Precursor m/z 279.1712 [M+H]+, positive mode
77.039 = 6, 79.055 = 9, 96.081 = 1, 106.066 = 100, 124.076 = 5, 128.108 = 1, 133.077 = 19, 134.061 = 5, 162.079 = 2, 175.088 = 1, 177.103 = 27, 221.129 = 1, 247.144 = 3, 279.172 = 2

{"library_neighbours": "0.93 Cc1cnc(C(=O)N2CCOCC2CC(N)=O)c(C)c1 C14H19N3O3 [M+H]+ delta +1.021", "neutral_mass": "278.1630", "candidate_formulas": "C13H27O4P (-2.8 ppm), C15H22N2O3 (+3.2 ppm), C12H26N2O3S (-9.0 ppm), C10H20F2N6O (-9.9 ppm); 14 CHNOPSFCl formulas within 10 ppm", "formula": "C15H22N2O3", "fragments": "177.103 C10H13N2O+; 133.077 C8H9N2+; 124.076 C7H10NO+; 106.066 C7H8N+; 77.039 C6H5+", "groups": "amide; methoxy; pyridine", "smiles": "CCc1ccnc(C(=O)N(CCOC)C2CCOC2)c1", "instrument": "Bruker timsTOF Pro 2", "collision_energy": "40 eV", "ccs": "166.1"}
